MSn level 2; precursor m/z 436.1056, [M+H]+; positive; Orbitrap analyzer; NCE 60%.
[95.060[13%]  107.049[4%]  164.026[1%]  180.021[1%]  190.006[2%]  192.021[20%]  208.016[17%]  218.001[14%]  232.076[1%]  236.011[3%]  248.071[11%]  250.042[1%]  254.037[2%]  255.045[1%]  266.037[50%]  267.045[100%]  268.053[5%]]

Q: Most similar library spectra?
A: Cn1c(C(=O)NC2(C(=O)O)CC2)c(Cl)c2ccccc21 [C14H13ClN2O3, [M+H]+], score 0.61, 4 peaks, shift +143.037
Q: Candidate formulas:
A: C23H18ClN3O4 (-0.6 ppm), C12H16F2N9O5P (+0.7 ppm), C14H20F3NO11 (-1.2 ppm); 131 CHNOPSFCl formulas within 5 ppm
Q: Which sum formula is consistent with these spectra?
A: C23H18ClN3O4
Q: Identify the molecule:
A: Mcl1-IN-1
Q: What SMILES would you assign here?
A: O=C(O)COc1ccccc1C(Nc1ccccn1)c1cc(Cl)c2cccnc2c1O
